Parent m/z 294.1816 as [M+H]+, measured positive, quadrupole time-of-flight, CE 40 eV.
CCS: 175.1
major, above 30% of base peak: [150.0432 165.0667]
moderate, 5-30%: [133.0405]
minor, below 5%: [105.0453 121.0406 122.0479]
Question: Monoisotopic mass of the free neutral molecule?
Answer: 293.1739
Question: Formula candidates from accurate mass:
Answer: C15H23N3O3 (+1.3 ppm), C13H25F2N3S (+2.0 ppm), C12H24FN3O4 (-2.6 ppm), C8H20FN9O2 (+6.6 ppm); 13 CHNOPSFCl formulas within 10 ppm
Question: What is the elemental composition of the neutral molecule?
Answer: C15H23N3O3
Question: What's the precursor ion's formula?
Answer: C15H24N3O3+
Question: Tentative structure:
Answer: COc1ccc(NC(=O)N2CC(C)OC(C)(C)C2)c(C)n1
